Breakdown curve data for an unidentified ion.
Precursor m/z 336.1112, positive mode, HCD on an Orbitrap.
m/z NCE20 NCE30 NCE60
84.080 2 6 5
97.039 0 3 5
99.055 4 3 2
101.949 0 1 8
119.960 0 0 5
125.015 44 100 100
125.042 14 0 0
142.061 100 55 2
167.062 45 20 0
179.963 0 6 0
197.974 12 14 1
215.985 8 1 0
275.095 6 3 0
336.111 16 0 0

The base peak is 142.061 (C5H8N3O2+) when the collision energy is low and 125.015 (C7H6Cl+) when it is high.
Q: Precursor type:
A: [M+H]+
Q: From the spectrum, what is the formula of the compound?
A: C16H18ClN3O3
Q: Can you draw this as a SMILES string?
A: CCCC(C(=O)NCc1cc(=O)[nH]c(=O)[nH]1)c1ccc(Cl)cc1
